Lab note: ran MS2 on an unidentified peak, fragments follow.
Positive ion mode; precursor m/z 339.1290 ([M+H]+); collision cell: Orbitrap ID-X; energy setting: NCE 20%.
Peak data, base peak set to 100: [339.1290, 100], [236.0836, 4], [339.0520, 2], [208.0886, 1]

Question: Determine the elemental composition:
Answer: C17H23ClN2OS
Question: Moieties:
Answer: amide; tertiary amine; thioether; benzene ring; piperidine; aryl chloride
Question: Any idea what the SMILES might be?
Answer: O=C(C1CCCN(Cc2ccccc2Cl)C1)N1CCSCC1
Question: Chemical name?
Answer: 4-{1-[(2-chlorophenyl)methyl]piperidine-3-carbonyl}thiomorpholine
